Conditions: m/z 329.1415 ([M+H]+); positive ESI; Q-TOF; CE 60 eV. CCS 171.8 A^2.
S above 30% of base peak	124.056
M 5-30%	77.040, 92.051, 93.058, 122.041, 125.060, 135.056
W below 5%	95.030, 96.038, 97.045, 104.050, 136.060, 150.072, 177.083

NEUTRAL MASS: 328.1336
PRECURSOR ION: C17H18FN4O2+
FRAGMENTS: 135.056 C7H7N2O+, 124.056 C7H7FN+, 122.041 C7H5FN+
FORMULA: C17H17FN4O2
RDBE: 11
GROUPS: lactam, urea, benzene ring, pyridine, aryl fluoride
SMILES: O=C(NCc1cccnc1)NC1CCN(c2ccccc2F)C1=O
